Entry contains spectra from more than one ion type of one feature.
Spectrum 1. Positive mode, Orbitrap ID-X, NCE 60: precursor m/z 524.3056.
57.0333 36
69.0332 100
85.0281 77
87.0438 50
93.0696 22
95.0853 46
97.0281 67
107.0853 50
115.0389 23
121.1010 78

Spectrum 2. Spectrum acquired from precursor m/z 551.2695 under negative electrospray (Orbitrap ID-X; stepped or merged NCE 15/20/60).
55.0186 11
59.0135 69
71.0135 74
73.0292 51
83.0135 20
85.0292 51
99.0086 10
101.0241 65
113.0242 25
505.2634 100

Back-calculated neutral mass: 506.2718 from 524.3056 as [M+NH4]+, 506.2713 from 551.2695 as [M+HCOO]-.
FORMULA: C24H42O11
FRAGMENTS: from the [M+HCOO]- precursor, 505.2634 C24H41O11-; 101.0241 C4H5O3-; 73.0292 C3H5O2-; 71.0135 C3H3O2-; 59.0135 C2H3O2-
SMILES: CC(O)C=CC1C(C)CC(OC2OC(COC3OCC(O)(CO)C3O)C(O)C(O)C2O)CC1(C)C
